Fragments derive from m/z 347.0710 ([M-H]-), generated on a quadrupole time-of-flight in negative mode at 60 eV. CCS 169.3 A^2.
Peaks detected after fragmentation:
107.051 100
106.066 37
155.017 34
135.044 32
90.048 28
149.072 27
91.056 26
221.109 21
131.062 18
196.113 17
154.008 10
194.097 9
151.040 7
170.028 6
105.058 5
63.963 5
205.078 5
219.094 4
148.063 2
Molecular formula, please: C16H16N2O5S. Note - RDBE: 10. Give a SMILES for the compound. Cc1cc(C(N)=O)ccc1NS(=O)(=O)c1ccc(C(=O)O)c(C)c1.
